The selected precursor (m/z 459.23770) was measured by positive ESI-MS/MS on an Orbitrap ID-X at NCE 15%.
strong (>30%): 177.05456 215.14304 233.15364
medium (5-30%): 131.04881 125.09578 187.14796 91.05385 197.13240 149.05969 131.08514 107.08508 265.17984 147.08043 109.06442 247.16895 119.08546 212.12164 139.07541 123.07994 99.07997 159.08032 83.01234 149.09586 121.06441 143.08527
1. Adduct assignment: [M+H]+
2. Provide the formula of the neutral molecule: C26H34O7
3. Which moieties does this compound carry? carboxylic acid; ester; methoxy; epoxide; prenyl
4. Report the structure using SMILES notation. COC1C(OC(=O)C=CC=CC=CC=CC(=O)O)CCC2(CO2)C1C1(C)OC1CC=C(C)C
5. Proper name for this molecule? fumagillin
6. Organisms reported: Aspergillus fumigatus, Aspergillus terreus
